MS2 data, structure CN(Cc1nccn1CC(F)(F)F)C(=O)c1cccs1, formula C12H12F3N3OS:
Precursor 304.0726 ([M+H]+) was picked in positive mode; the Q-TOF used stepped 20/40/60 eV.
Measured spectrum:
82.9953 61 C4H3S+
110.9903 862 C5H3OS+
112.9870 44
163.0485 999 C6H6F3N2+
304.0731 225 C12H13F3N3OS+
Collision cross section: 160.4
